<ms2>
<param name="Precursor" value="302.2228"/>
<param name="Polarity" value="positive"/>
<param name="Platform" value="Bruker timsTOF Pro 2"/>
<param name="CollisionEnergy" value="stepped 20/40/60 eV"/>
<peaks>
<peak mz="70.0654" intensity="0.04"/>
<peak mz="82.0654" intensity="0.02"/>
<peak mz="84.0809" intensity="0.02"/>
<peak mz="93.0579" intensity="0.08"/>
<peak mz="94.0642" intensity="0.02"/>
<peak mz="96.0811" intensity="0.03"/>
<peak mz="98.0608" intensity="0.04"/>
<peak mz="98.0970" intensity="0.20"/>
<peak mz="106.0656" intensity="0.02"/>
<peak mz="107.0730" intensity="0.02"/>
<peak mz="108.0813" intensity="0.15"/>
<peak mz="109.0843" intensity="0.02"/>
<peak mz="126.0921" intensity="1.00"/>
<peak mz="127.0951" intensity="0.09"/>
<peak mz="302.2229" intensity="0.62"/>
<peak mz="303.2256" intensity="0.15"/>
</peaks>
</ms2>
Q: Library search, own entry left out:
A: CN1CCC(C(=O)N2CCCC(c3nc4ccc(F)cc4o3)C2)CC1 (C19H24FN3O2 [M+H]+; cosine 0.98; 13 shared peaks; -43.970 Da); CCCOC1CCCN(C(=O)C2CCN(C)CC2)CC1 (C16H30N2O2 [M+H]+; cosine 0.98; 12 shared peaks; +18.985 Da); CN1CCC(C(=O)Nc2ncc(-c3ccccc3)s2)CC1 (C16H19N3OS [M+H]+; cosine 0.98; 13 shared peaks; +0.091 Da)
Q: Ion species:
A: [M+H]+
Q: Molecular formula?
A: C18H27N3O
Q: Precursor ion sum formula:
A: C18H28N3O+
Q: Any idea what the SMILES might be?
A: CN1CCC(C(=O)N2CCCC(Nc3ccccc3)C2)CC1
